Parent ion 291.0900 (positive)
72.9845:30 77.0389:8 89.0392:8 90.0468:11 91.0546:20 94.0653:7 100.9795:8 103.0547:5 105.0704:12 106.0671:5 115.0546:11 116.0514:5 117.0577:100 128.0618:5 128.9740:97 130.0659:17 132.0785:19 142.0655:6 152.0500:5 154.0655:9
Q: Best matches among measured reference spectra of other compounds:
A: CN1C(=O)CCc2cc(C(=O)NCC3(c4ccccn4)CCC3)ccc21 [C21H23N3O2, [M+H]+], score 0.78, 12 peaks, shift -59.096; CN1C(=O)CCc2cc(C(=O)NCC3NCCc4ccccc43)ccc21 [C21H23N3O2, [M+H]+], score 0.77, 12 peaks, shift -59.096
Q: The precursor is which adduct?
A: [M+H]+
Q: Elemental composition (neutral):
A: C15H15ClN2O2
Q: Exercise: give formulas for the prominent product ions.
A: 128.9740 C5H2ClO2+, 117.0577 C8H7N+, 72.9845 C3H2Cl+
Q: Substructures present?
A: amide; tertiary amine; benzene ring; furan; aryl chloride
Q: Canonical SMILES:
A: CN1CCN(C(=O)c2ccc(Cl)o2)c2ccccc2C1
Q: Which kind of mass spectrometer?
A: Bruker timsTOF Pro 2
Q: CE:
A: 60 eV
Q: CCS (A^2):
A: 162.8
